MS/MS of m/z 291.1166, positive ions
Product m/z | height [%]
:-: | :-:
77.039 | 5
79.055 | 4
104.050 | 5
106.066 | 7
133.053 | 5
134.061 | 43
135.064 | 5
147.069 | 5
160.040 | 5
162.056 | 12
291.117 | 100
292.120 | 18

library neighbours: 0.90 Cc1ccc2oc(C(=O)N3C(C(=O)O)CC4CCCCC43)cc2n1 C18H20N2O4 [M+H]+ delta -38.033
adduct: [M+H]+
candidate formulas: C15H18N2O2S (+1.5 ppm), C12H19FN2O3S (-2.5 ppm), C10H19ClN6S (+4.4 ppm), C13H17F3N2S (+9.9 ppm); 38 CHNOPSFCl formulas within 10 ppm
formula: C15H18N2O2S
fragments: 162.056 C9H8NO2+; 160.040 C9H6NO2+; 134.061 C8H8NO+; 133.053 C8H7NO+; 106.066 C7H8N+; 104.050 C7H6N+; 79.055 C6H7+
smiles: Cc1ccc2oc(C(=O)N3CCSC(C)(C)C3)cc2n1
name: 2,2-dimethyl-4-{5-methylfuro[3,2-b]pyridine-2-carbonyl}thiomorpholine
instrument: Bruker timsTOF Pro 2
collision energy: 20/40/60 eV combined
ccs: 172.2
